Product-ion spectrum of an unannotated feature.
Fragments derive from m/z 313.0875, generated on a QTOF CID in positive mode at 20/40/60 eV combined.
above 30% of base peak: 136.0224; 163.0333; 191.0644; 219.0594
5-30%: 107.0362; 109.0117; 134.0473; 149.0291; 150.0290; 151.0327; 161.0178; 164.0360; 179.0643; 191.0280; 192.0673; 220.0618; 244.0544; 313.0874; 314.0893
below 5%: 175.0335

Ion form [M+H]+; neutral M computed as 313.0875 - 1.0073 = 312.0802.
With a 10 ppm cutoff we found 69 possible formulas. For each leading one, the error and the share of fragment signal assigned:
C11H13FN6O2S -0.8 ppm, 99%
C9H15F2N4O4P +1.0 ppm, 99%
C12H17N4O2PS -2.4 ppm, 99%
C14H12N6OS +2.9 ppm, 99%
C10H12N6O6 -5.2 ppm, 99%
Although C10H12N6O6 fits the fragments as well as C14H12N6OS does, the formula is C14H12N6OS (+2.9 ppm, RDBE 12).
Assigned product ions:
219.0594 C11H11N2OS+, loss of C3H2N4
191.0644 C10H11N2S+, loss of C4H2N4O
179.0643 C9H11N2S+, loss of C5H2N4O
163.0333 C8H7N2S+, loss of C6H6N4O
161.0178 C8H5N2S+, loss of C6H8N4O
151.0327 C7H7N2S+, loss of C7H6N4O
136.0224 C7H6NS+, loss of C7H7N5O
Everything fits N-(1,3-benzothiazol-2-yl)-2-(3-cyano-1H-1,2,4-triazol-1-yl)-N-ethylacetamide, C14H12N6OS, SMILES n1c(C#N)ncn1CC(=O)N(CC)c1nc2ccccc2s1.
